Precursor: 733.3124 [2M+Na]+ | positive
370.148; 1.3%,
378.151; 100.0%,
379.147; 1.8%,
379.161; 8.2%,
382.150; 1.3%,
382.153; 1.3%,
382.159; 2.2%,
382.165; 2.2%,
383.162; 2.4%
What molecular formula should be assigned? C16H20F3N5O. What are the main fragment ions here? 378.151 C16H20F3N5NaO+. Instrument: Bruker timsTOF Pro 2. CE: 20 eV. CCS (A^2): 260.2.
